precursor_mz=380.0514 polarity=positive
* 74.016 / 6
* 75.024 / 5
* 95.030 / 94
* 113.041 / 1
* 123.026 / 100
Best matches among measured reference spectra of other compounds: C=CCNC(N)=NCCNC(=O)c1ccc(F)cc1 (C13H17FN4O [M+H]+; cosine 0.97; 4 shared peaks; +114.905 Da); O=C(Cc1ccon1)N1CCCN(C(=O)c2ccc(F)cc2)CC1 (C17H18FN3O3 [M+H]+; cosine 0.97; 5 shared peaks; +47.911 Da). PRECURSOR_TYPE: [M+H]+. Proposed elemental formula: C16H11F2N3O4S. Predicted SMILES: c1ccc(S(=O)(=O)n2nc(OC(=O)c3ccc(F)cc3)cc2N)cc1F. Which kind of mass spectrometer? Bruker timsTOF Pro 2. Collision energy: 60 eV. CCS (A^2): 180.9.
